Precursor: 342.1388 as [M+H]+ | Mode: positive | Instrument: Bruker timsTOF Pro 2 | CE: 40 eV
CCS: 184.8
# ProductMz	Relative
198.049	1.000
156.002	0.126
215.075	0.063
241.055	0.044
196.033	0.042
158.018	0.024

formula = C16H21ClFN3O2
smiles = O=C(NC1CCOCC1)NC1CCN(c2ccc(F)c(Cl)c2)C1
